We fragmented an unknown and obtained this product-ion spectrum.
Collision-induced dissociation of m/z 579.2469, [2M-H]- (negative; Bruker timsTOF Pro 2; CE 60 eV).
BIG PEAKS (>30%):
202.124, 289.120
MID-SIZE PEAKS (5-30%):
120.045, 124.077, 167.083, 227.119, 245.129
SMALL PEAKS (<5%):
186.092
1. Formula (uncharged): C15H18N2O4
2. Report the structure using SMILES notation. NC(=O)CC1CCCCN1C(=O)c1ccc(C(=O)O)cc1
